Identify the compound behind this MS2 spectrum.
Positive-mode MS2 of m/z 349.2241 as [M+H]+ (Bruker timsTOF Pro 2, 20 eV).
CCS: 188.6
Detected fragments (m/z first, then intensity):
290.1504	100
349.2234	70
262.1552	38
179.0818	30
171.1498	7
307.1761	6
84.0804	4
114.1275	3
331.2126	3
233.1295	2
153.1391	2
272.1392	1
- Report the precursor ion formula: C18H29N4O3+
- NEUTRAL_LOSSES: C3H6 (propene) to 307.1761
- Which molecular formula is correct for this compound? C18H28N4O3
- What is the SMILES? CC1Cc2c(C(=O)N3CC(=O)N(C(C)C)C(C)(C)C3)n[nH]c2C(C)O1
